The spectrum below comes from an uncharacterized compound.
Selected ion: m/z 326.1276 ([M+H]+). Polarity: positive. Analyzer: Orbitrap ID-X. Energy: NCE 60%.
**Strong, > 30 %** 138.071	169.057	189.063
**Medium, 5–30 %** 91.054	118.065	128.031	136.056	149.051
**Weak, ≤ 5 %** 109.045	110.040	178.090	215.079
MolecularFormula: C16H15F4N3
Putative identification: 1-(4-fluorophenyl)-4-[3-(trifluoromethyl)pyridin-2-yl]piperazine
Structure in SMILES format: Fc1ccc(N2CCN(c3ncccc3C(F)(F)F)CC2)cc1
